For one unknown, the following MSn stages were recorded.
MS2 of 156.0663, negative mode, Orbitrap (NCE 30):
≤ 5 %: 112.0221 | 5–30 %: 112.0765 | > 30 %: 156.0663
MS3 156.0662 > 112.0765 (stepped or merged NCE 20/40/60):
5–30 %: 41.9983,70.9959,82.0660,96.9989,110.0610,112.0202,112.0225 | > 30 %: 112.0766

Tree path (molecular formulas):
C7H10NO3- -(CO2)-> C6H10NO-
1. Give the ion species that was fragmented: [M-H]-
2. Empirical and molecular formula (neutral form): C7H11NO3
3. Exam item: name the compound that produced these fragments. 7-oxoazepane-2-carboxylic acid
4. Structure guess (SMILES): O=C1CCCCC(C(=O)O)N1
